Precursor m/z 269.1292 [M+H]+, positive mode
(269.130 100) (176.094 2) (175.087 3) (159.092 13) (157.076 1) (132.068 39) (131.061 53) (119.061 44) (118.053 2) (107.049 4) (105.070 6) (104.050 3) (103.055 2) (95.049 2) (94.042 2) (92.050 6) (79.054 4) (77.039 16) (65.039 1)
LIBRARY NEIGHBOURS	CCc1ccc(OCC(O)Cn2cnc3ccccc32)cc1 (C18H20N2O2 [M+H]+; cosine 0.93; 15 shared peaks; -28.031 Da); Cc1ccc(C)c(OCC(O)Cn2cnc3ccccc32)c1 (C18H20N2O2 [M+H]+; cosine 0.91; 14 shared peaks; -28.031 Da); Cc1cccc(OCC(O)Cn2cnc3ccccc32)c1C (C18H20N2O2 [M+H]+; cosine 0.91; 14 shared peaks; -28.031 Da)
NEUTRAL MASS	268.1212
FORMULA	C16H16N2O2
FRAGMENTS	159.092 C10H11N2+; 132.068 C8H8N2+; 131.061 C8H7N2+; 119.061 C7H7N2+; 107.049 C7H7O+; 105.070 C8H9+; 79.054 C6H7+; 77.039 C6H5+
SMILES	n1cn(CC(O)COc2ccccc2)c2ccccc12
NAME	1-(1H-1,3-benzodiazol-1-yl)-3-phenoxypropan-2-ol
INSTRUMENT	Bruker timsTOF Pro 2
COLLISION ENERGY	20/40/60 eV combined
CCS	162.4
